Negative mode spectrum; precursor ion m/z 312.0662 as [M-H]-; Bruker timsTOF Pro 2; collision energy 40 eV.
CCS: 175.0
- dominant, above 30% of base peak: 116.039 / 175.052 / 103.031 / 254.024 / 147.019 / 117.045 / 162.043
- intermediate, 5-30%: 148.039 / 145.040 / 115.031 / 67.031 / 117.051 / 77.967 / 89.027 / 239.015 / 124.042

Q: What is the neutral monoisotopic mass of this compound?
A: 313.0732
Q: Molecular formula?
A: C12H15N3O5S
Q: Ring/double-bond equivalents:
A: 7
Q: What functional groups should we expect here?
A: ester; alcohol; methoxy; sulfonamide; pyridine; imidazole
Q: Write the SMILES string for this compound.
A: COC(=O)c1ccc2c(S(=O)(=O)NCC(C)O)ncn2c1
